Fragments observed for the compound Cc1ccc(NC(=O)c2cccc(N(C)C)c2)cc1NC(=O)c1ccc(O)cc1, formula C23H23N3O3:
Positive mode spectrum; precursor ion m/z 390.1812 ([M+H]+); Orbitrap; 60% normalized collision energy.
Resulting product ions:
(120.0806, 100%) (121.0283, 93%) (148.0757, 79%) (122.0963, 39%) (107.0728, 18%) (138.0913, 16%) (79.0540, 11%) (42.0338, 10%)
